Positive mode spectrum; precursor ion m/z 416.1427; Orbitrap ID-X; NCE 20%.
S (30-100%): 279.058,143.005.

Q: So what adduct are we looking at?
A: [M+H]+
Q: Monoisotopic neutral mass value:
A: 415.1350
Q: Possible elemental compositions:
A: C16H17N9O5 (+0.4 ppm), C23H23ClFNO3 (+0.9 ppm), C12H21F3N7O4P (+2.3 ppm), C15H21F4N3O6 (-3.0 ppm), C15H27ClF5NO2S (-4.1 ppm); 84 CHNOPSFCl formulas within 5 ppm
Q: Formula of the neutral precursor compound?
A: C23H23ClFNO3
Q: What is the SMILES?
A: N(Cc1ccc(OCc2c(F)cccc2Cl)c(OC)c1)CC(O)c1ccccc1
